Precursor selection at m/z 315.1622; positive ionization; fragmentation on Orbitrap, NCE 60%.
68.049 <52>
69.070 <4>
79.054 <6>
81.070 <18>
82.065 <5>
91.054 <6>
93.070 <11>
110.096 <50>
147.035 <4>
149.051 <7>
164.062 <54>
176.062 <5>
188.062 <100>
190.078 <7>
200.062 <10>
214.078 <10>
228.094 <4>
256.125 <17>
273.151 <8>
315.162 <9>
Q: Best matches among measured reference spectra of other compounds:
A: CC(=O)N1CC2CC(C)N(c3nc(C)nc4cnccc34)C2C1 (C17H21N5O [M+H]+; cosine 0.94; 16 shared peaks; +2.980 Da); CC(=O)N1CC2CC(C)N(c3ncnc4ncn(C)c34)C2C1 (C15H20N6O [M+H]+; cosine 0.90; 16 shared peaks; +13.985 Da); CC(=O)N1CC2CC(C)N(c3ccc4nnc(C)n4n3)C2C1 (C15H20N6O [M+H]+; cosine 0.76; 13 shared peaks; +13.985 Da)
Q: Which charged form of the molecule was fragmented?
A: [M+H]+
Q: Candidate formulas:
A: C9H21ClF2N8 (+1.1 ppm), C17H19FN4O (+2.0 ppm), C15H24FN2O2P (-3.2 ppm); 15 CHNOPSFCl formulas within 5 ppm
Q: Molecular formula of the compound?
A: C17H19FN4O
Q: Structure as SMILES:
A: CC(=O)N1CC2CC(C)N(c3ncnc4cc(F)ccc34)C2C1
Q: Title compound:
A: 1-[1-(7-fluoroquinazolin-4-yl)-2-methyl-octahydropyrrolo[2,3-c]pyrrol-5-yl]ethan-1-one
